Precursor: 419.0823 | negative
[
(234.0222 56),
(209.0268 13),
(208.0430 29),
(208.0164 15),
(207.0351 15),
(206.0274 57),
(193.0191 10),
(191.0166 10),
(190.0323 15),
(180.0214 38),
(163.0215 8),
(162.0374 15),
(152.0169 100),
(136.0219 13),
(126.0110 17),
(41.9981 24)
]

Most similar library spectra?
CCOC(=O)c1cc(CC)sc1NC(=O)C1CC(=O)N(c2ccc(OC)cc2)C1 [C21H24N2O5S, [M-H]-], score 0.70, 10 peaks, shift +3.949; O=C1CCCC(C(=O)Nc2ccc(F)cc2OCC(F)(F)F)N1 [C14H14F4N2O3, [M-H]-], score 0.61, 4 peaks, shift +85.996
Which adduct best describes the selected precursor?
[M-H]-
What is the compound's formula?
C20H21ClN2O4S
Looking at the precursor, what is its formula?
C20H20ClN2O4S-
Label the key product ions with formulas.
234.0222 C11H8NO3S-; 206.0274 C10H8NO2S-; 152.0169 C7H6NOS-
Groups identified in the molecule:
ester, amide, lactam, benzene ring, thiophene, aryl chloride
Structure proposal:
CCOC(=O)c1c(NC(=O)C2CC(=O)N(c3ccc(Cl)cc3)C2)sc(C)c1C
Which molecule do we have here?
ethyl 2-({[1-(4-chlorophenyl)-5-oxopyrrolidin-3-yl]carbonyl}amino)-4,5-dimethylthiophene-3-carboxylate
Instrument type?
Orbitrap ID-X
Which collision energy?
60% (normalized)
